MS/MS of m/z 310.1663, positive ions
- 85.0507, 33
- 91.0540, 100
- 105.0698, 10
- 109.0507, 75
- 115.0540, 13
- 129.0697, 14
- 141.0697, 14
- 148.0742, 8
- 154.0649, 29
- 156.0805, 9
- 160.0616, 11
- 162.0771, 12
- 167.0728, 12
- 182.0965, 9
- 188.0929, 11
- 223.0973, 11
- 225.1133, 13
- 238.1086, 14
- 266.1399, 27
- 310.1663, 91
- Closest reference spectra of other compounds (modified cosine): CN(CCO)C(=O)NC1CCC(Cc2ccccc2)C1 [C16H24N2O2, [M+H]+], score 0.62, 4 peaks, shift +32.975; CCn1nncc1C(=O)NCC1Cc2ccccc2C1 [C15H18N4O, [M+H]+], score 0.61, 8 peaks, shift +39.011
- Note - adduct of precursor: [M+H]+
- Monoisotopic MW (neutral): 309.1590
- MolecularFormula: C17H19N5O
- Proposed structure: Cc1nc2ncnn2c(N2CCOCC2)c1Cc1ccccc1
- Instrument: Orbitrap ID-X
- Which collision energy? NCE 60%
